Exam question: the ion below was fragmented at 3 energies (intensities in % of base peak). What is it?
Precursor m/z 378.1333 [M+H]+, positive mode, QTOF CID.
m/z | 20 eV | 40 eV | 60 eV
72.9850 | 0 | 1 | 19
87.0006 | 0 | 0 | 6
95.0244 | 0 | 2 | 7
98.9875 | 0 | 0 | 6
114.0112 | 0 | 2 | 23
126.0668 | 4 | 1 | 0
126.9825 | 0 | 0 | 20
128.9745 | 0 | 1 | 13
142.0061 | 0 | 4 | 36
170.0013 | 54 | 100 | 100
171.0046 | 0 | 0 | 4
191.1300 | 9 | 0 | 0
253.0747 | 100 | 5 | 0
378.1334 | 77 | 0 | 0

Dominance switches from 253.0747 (C12H14ClN2O2+) to 170.0013 (C7H5ClNO2+) across the collision energy range.
1. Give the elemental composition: C17H20ClN5O3
2. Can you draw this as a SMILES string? CNC(=O)c1ccn(C2CCCN(C(=O)c3cnc(OC)c(Cl)c3)C2)n1
3. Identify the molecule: 1-[1-(5-chloro-6-methoxypyridine-3-carbonyl)piperidin-3-yl]-N-methyl-1H-pyrazole-3-carboxamide
